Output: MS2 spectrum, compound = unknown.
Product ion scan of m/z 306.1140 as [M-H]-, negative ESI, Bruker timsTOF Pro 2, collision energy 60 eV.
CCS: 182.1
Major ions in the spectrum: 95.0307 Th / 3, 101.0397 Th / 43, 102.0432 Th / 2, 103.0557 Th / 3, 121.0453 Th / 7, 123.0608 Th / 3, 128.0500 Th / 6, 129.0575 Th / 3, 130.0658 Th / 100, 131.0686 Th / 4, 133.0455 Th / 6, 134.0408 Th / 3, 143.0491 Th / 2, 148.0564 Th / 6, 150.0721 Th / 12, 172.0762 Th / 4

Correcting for [M-H]-, the parent compound comes out at 306.1140 + 1.0073 = 307.1213 Da.
Accurate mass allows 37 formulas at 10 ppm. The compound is C16H18FNO4 (-2.3 ppm, 8 rings plus double bonds).
Fragment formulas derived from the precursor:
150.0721 C9H9FN-, loss of C7H8O4
148.0564 C9H7FN-, loss of C7H10O4
133.0455 C9H6F-, loss of C7H11NO4
130.0658 C9H8N-, loss of C7H9FO4
128.0500 C9H6N-, loss of C7H11FO4
121.0453 C8H6F-, loss of C8H11NO4
101.0397 C8H5-, loss of C8H12FNO4
Candidate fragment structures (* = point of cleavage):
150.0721 *c1cc2c(cc1F)CCN(*)C2
148.0564 *c1cc2c(cc1F)CCN(*)C2
Answer: C16H18FNO4, O=C(O)c1cc2c(cc1F)CCN(C(=O)CC1(O)CCC1)C2
